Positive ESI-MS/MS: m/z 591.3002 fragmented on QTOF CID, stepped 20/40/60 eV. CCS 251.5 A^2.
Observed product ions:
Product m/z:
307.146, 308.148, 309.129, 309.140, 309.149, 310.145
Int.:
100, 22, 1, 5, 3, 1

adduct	[2M+Na]+
formula	C14H24N2O2S
